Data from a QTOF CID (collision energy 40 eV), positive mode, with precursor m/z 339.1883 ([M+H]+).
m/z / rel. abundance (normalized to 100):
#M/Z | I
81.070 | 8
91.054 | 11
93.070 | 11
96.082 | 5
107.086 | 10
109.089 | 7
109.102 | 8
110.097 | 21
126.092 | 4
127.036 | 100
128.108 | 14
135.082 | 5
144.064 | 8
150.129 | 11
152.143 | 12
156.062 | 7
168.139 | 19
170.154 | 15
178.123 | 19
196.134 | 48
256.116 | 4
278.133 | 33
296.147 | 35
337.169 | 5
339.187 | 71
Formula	C18H24F2N2O2
Fragments	296.147 C16H20F2NO2+; 196.134 C11H18NO2+; 168.139 C10H18NO+; 127.036 C7H5F2+; 110.097 C7H12N+
Diagnostic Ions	91.054 = benzyl/tropylium
Smiles	CN1CCC(C2OCCC2C(=O)NCc2cc(F)ccc2F)CC1
